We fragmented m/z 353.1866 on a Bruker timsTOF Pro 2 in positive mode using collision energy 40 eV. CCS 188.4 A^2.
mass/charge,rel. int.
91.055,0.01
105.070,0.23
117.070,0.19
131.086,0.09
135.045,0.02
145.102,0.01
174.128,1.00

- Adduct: [M+H]+
- What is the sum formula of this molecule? C21H24N2O3
- SMILES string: CC(C(=O)NCc1ccc(C(=O)O)cc1)N1CCCc2ccccc2C1
- Identify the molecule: 4-{[2-(2,3,4,5-tetrahydro-1H-2-benzazepin-2-yl)propanamido]methyl}benzoic acid
